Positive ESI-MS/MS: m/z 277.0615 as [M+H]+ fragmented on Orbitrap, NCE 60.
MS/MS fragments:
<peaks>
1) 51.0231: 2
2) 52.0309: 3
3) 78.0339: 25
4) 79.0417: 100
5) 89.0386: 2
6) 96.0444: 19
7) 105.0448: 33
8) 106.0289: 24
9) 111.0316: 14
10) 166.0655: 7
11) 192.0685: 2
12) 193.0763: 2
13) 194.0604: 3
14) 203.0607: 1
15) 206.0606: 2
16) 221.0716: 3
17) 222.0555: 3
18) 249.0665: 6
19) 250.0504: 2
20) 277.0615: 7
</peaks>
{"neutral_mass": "276.0535", "precursor_ion": "C16H9N2O3+", "fragments": "249.0665 C15H9N2O2+; 221.0716 C14H9N2O+; 79.0417 C5H5N+; 78.0339 C5H4N+", "neutral_losses": "CO (carbon monoxide) to 249.0665", "formula": "C16H8N2O3", "rdbe": "14", "groups": "ketone; benzene ring; pyridine", "smiles": "O=C1c2ccccc2C(=O)c2oc(-c3cccnc3)nc21", "name": "SJB3-019A"}
